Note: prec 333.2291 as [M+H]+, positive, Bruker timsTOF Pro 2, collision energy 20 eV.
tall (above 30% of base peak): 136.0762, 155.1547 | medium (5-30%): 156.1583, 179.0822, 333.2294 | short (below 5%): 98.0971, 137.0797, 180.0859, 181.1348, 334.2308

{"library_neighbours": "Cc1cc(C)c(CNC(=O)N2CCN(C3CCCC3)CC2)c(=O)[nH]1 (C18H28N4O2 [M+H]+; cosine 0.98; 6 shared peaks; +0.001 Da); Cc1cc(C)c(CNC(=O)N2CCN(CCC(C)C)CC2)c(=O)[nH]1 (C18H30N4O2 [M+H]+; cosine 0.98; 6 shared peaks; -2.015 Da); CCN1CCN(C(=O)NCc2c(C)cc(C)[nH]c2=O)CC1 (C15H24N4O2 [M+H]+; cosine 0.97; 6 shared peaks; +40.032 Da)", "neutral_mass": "332.2212", "candidate_formulas": "C11H28N10S (-0.3 ppm), C18H28N4O2 (+1.8 ppm), C16H33N2O3P (-3.2 ppm), C16H27F3N4 (+9.2 ppm), C14H24N10 (+9.9 ppm); 16 CHNOPSFCl formulas within 10 ppm", "formula": "C18H28N4O2", "fragments": "179.0822 C9H11N2O2+, 155.1547 C9H19N2+, 136.0762 C8H10NO+", "smiles": "C1C(C)CN(C(=O)NCc2ccc(C)n(C)c2=O)CCN1C1CC1"}
